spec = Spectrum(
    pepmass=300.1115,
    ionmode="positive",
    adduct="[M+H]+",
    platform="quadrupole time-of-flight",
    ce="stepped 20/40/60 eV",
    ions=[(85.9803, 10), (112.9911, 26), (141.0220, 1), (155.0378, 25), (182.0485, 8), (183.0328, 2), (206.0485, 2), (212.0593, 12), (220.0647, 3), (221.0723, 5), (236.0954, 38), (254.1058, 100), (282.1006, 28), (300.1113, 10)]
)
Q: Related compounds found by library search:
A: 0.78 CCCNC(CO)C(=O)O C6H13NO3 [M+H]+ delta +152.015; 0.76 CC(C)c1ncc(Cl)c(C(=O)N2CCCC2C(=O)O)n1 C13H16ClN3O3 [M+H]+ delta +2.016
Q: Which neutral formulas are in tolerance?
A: C13H18ClN3O3 (+1.9 ppm), C11H17N5O3S (-3.3 ppm), C13H21Cl2F2N (+7.7 ppm); 33 CHNOPSFCl formulas within 10 ppm
Q: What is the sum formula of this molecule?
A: C13H18ClN3O3
Q: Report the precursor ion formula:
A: C13H19ClN3O3+
Q: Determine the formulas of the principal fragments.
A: 282.1006 C13H17ClN3O2+, 254.1058 C12H17ClN3O+, 236.0954 C12H15ClN3+, 155.0378 C7H8ClN2+, 112.9911 C4H2ClN2+
Q: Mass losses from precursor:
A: H2O (water) to 282.1006, CH2O2 (formic acid (or H2O + CO)) to 254.1058
Q: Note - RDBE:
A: 6
Q: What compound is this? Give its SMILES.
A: CC(C)c1ncc(Cl)c(C(=O)NCC(C)(C)C(=O)O)n1
